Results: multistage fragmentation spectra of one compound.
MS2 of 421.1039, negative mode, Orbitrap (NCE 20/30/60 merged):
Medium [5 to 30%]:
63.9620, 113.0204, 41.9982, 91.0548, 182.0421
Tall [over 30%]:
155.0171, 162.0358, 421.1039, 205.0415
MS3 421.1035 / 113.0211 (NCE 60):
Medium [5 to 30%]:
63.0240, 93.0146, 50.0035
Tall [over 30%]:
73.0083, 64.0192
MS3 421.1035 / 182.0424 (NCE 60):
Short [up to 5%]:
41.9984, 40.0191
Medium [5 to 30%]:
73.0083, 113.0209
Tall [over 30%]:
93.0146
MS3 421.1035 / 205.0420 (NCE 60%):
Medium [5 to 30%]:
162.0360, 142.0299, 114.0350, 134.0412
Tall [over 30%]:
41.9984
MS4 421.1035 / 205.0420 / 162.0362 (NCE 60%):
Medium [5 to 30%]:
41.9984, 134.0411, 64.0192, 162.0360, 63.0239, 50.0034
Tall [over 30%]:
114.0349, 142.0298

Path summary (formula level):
C20H19F2N2O4S-, minus C14H16N2O4S gives C6H3F2-
C20H19F2N2O4S-, minus C11H13NO3S gives C9H6F2NO-
C20H19F2N2O4S-, minus C10H13FO2S gives C10H6FN2O2-, minus CHNO gives C9H5FNO-
Adduct	[M-H]-
Formula	C20H20F2N2O4S
Name	5-(2,4-difluorophenyl)-5-methyl-3-[3-(4-methylbenzenesulfonyl)propyl]imidazolidine-2,4-dione
Smiles	Cc1ccc(S(=O)(=O)CCCN2C(=O)NC(C)(c3ccc(F)cc3F)C2=O)cc1
